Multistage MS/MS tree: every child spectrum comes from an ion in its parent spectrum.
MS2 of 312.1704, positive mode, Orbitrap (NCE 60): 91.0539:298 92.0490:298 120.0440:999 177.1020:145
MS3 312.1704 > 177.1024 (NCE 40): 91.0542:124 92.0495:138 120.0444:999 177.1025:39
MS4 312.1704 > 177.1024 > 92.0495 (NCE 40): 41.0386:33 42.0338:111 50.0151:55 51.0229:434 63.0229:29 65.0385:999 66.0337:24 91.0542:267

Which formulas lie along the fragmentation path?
C18H22N3O2+ -(C8H9NO)-> C10H13N2O+ -(C4H7NO)-> C6H6N+
Question: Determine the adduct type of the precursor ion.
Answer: [M+H]+
Question: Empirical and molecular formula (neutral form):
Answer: C18H21N3O2
Question: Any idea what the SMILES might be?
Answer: Cc1ccc(C(=O)NCCCNC(=O)Cc2ccccc2)cn1
